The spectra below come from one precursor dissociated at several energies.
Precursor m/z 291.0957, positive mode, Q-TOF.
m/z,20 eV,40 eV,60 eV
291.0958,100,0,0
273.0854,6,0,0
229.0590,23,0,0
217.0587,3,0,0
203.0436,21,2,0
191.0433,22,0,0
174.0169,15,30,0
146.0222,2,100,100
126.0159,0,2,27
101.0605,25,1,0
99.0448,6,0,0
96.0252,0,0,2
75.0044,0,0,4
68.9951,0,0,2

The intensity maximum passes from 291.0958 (C12H14F3N2O3+) at low energy to 146.0222 (C6H3F3N+) at high energy.
1. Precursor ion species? [M+H]+
2. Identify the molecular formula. C12H13F3N2O3
3. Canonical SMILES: O=C(NCC1COCCO1)c1ncccc1C(F)(F)F
